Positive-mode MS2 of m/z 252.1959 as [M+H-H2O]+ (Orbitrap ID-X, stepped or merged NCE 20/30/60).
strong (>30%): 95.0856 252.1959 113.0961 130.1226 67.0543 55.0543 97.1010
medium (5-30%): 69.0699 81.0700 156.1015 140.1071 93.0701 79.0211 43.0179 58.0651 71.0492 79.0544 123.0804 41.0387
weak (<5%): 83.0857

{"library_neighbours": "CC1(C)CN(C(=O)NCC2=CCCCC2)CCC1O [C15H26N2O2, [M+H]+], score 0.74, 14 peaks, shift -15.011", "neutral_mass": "269.1991", "candidate_formulas": "C15H27NO3 (+0.4 ppm)", "formula": "C15H27NO3", "precursor_ion": "C15H26NO2+", "fragments": "130.1226 C7H16NO+; 113.0961 C7H13O+; 95.0856 C7H11+", "smiles": "CC(NC(=O)CC1(O)CCCCC1)C1CCOCC1"}
